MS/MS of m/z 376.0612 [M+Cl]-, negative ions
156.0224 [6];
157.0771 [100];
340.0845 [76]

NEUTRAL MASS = 341.0931
CANDIDATE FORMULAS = C15H16FNO7 (+2.1 ppm), C8H14ClF2N9O2 (-2.7 ppm), C11H20F5NOS2 (+3.4 ppm), C18H16ClN3O2 (-3.8 ppm), C10H17ClFN5O5 (+4.6 ppm); 39 CHNOPSFCl formulas within 5 ppm
FORMULA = C18H16ClN3O2
SMILES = COc1ccc(Cl)cc1NC(=O)Nc1cc(C)nc2ccccc12
INSTRUMENT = Orbitrap ID-X
COLLISION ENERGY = NCE 15%
